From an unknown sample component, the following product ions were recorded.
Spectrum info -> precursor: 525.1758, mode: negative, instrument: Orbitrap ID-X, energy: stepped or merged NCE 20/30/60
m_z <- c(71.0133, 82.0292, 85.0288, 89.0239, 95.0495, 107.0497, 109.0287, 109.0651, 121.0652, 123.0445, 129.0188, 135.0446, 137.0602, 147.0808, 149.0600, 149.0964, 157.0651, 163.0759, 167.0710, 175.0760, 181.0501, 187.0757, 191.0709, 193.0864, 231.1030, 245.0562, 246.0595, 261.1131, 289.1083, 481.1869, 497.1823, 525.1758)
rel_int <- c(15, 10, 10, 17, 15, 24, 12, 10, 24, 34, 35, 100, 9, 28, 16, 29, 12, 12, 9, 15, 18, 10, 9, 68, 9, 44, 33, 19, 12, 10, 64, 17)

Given [M-H]-, one obtains M = 525.1758 + 1.0073 = 526.1831 Da.
Exam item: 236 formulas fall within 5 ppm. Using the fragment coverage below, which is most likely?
C22H31FN6O4S2 -0.3 ppm, 91%
C28H29F2N2O4P -0.4 ppm, 90%
C27H25F3N4O4 +0.5 ppm, 90%
C14H24F6N10O5 -0.9 ppm, 93%
C28H30O10 -1.6 ppm, 93%
Fragment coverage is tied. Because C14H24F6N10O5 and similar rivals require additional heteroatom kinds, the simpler C28H30O10 is chosen (-1.6 ppm; RDBE 14).
Fragment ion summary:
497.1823 C27H29O9-, loss of carbon monoxide (CO)
149.0964 C10H13O-, loss of C18H16O9
147.0808 C10H11O-, loss of C18H18O9
135.0446 C8H7O2-, loss of C20H22O8
123.0445 C7H7O2-, loss of C21H22O8
121.0652 C8H9O-, loss of C20H20O9
107.0497 C7H7O-, loss of C21H22O9
Explained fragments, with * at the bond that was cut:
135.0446 *C1OC12CC=CC(=O)C2(*)C
Our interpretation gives Physalin F (C28H30O10): CC12CC3OC(=O)C1COC14OC5(C2C1=O)C(O)(CCC1C4CC2OC24CC=CC(=O)C14C)C(=O)OC35C
What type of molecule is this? Lipids and lipid-like molecules > Steroids and steroid derivatives
